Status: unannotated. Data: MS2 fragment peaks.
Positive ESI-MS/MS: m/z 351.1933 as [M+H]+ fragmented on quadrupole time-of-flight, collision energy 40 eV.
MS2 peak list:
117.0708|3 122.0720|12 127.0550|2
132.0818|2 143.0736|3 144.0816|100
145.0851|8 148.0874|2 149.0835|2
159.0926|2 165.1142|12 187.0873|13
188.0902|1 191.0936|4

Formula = C19H22N6O
Smiles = C(=O)(NCCc1cc2ccccc2[nH]1)N1CCN(c2cnccn2)CC1
